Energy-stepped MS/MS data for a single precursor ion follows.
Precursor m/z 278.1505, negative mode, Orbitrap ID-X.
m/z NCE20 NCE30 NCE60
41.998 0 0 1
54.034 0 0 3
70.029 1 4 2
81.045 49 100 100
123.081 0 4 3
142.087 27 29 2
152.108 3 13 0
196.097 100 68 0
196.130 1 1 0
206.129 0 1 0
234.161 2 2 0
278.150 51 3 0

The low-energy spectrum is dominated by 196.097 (C10H14NO3-), the high-energy spectrum by 81.045 (C4H5N2-).
1. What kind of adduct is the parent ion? [M-H]-
2. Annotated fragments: 196.097 C10H14NO3-, 152.108 C9H14NO-, 142.087 C7H12NO2-, 81.045 C4H5N2-
3. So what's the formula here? C14H21N3O3
4. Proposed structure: C(Cn1cc(C)cn1)C(=O)N1CCC(CC(=O)O)CC1
